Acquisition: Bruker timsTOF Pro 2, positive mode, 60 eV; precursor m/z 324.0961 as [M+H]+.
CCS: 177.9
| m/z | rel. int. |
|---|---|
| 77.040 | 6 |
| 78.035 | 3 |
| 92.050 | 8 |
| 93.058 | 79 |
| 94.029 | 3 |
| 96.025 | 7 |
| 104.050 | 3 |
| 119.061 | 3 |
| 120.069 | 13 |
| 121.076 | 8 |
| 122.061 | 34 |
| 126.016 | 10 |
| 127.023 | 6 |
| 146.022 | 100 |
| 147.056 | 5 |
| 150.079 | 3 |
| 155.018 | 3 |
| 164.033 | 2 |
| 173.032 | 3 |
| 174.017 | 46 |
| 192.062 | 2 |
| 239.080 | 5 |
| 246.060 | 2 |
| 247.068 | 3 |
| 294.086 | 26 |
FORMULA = C15H12F3N3O2
SMILES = O=C(Nc1cnc2c(c1)COCC2)c1ccc(C(F)(F)F)nc1
NAME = N-{5H,7H,8H-pyrano[4,3-b]pyridin-3-yl}-6-(trifluoromethyl)pyridine-3-carboxamide
